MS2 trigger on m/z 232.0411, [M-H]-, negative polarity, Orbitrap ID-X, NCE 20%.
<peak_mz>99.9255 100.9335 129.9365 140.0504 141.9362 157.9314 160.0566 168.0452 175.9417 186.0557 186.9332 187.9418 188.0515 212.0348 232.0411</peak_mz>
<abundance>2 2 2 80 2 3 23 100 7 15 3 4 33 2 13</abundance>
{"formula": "C12H8FNO3", "fragments": "188.0515 C11H7FNO-, 168.0452 C11H6NO-, 160.0566 C10H7FN-, 140.0504 C10H6N-", "neutral_losses": "CO2 (carbon dioxide) to 188.0515", "smiles": "O=C(O)c1ccc(=O)n(-c2ccccc2F)c1"}
